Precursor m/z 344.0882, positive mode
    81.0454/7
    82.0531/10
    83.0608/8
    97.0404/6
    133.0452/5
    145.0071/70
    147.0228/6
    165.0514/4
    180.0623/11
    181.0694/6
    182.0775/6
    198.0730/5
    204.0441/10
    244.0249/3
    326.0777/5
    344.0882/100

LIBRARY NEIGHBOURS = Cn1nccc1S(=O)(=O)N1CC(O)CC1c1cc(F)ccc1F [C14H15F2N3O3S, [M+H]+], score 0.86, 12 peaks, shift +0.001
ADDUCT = [M+H]+
CANDIDATE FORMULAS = C14H15F2N3O3S (+2.1 ppm), C11H19ClF5NOS (+3.8 ppm), C15H14N5O3P (-7.3 ppm); 92 CHNOPSFCl formulas within 10 ppm
FORMULA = C14H15F2N3O3S
PRECURSOR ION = C14H16F2N3O3S+
FRAGMENTS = 182.0775 C10H10F2N+; 180.0623 C10H8F2N+; 145.0071 C4H5N2O2S+; 83.0608 C4H7N2+; 82.0531 C4H6N2+
SMILES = Cn1cc(S(=O)(=O)N2CC(O)CC2c2cc(F)ccc2F)cn1
INSTRUMENT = Bruker timsTOF Pro 2
COLLISION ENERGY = 20/40/60 eV combined
